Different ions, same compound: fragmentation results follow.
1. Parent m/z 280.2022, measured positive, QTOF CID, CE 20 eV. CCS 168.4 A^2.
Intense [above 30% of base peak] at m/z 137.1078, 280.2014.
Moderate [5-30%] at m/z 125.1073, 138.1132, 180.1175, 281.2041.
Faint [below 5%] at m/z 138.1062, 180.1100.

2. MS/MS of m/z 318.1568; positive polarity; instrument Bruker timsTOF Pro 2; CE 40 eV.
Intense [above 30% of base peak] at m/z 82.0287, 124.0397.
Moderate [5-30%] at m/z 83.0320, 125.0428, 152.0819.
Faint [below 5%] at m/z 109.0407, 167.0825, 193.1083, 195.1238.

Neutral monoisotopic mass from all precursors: 279.1949 from 280.2022 as [M+H]+; 279.1936 from 318.1568 as [M+K]+.
1. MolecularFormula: C15H25N3O2
2. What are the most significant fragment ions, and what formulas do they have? from the [M+K]+ precursor, 152.0819 C7H10N3O+, 124.0397 C6H6NO2+, 82.0287 C4H4NO+
3. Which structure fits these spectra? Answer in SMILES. CCn1nc(C)c(CNC(=O)C(C)(O)C2CCC2)c1C
4. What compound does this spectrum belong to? 2-cyclobutyl-N-[(1-ethyl-3,5-dimethyl-1H-pyrazol-4-yl)methyl]-2-hydroxypropanamide
